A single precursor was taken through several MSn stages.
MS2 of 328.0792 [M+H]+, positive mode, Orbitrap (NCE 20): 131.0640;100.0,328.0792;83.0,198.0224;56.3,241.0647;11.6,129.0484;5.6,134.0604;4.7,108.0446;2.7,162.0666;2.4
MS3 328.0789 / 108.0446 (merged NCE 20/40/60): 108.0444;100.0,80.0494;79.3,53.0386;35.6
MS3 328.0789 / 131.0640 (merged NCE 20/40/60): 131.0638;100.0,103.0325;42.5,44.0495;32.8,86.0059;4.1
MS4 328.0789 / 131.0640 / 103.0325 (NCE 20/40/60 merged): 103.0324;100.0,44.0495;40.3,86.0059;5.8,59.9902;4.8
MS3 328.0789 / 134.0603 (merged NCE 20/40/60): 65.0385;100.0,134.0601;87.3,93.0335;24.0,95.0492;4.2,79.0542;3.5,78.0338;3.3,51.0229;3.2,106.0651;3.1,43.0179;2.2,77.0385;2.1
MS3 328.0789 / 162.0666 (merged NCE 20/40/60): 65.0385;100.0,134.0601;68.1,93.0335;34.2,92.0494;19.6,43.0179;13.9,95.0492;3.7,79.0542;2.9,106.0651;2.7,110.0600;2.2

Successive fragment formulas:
C13H18N3O3S2+, minus C8H7NO3S gives C5H11N2S+, minus C2H4 gives C3H7N2S+
C13H18N3O3S2+, minus C5H10N2O2S2 gives C8H8NO+
What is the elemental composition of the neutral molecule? C13H17N3O3S2
Write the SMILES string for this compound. CCSC1=NCCN1S(=O)(=O)c1ccc(NC(C)=O)cc1
